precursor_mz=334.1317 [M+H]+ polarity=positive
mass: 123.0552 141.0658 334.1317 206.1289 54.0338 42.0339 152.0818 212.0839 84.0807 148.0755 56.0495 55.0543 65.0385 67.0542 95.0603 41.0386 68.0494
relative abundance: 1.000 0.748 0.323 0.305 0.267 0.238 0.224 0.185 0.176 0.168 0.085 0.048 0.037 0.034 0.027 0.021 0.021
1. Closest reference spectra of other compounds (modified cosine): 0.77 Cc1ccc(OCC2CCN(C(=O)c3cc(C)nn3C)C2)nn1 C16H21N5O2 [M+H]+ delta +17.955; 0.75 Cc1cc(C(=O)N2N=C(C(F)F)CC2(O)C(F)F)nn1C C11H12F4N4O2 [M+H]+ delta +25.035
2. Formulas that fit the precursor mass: C17H20ClN3O2 (+0.1 ppm), C14H23NO6S (-0.6 ppm), C15H16FN5O3 (+2.1 ppm), C14H21ClFN3O3 (-3.4 ppm); 26 CHNOPSFCl formulas within 5 ppm
3. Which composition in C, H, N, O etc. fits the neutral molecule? C17H20ClN3O2
4. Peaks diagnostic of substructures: 84.0807 = tetrahydropyridinium (piperidine type)
5. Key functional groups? amide, benzene ring, piperidine, pyrazole, aryl chloride
6. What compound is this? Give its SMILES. Cc1[nH]nc(C(=O)N2CCC(Oc3ccccc3Cl)CC2)c1C
7. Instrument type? Orbitrap ID-X, MSn scans merged into one pseudo-MS2
8. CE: stepped or merged NCE 20/30/40/60
